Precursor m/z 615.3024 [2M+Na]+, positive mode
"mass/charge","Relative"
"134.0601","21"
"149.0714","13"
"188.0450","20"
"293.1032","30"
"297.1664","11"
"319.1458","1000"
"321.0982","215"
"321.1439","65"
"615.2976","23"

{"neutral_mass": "296.1558", "formula": "C15H24N2O2S", "name": "4-{1-thia-4-azaspiro[5.5]undecane-4-carbonyl}piperidin-2-one", "smiles": "O=C1CC(C(=O)N2CCSC3(CCCCC3)C2)CCN1", "instrument": "Bruker timsTOF Pro 2", "collision_energy": "stepped 20/40/60 eV", "ccs": "248.1"}
